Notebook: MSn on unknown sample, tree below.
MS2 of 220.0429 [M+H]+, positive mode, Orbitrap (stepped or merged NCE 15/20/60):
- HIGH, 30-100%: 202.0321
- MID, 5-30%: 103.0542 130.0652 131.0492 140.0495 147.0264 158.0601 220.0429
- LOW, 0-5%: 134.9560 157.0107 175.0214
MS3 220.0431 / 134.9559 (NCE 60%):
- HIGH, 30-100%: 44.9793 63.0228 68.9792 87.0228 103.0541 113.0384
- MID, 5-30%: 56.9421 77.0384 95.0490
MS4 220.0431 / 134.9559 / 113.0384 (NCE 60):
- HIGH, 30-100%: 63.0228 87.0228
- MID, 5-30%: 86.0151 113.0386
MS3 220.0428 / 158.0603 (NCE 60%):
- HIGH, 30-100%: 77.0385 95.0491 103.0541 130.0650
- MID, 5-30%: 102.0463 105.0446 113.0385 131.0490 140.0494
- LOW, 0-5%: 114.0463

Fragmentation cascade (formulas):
C11H10NO2S+, minus CH2OS gives C10H8NO+
Formula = C11H9NO2S
Smiles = O=C(O)c1ncsc1Cc1ccccc1
Name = 5-benzyl-1,3-thiazole-4-carboxylic acid
